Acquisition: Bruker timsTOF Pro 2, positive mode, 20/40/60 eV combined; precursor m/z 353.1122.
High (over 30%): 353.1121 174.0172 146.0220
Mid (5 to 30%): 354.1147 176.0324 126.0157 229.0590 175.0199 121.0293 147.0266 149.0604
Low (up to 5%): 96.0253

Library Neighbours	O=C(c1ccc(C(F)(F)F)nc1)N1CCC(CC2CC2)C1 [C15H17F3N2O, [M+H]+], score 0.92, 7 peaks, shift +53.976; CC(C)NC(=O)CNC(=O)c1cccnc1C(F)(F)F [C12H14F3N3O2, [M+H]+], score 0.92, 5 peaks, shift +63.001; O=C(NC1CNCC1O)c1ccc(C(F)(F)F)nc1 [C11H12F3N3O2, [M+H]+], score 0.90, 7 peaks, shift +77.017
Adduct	[M+H]+
Candidate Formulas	C10H22ClFN2O8 (+0.1 ppm), C10H18FN6O5P (-3.1 ppm), C17H15F3N2O3 (+4.1 ppm), C12H16ClF3N6O (+6.5 ppm), C12H18F2N4O4S (+9.2 ppm); 107 CHNOPSFCl formulas within 10 ppm
Formula	C17H15F3N2O3
Precursor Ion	C17H16F3N2O3+
Smiles	CN(CC1COc2ccccc2O1)C(=O)c1ccc(C(F)(F)F)nc1
